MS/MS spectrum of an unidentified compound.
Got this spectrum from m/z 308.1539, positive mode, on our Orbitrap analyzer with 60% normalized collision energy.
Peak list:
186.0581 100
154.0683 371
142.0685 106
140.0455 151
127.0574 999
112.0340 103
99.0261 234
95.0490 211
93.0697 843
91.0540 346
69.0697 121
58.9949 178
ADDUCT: [M+H]+
PRECURSOR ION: C14H22N5OS+
FRAGMENTS: 154.0683 C8H12NS+; 142.0685 C7H12NS+
FORMULA: C14H21N5OS
SMILES: CN(C)C(=O)c1cn[nH]c1NCc1ncc(C(C)(C)C)s1
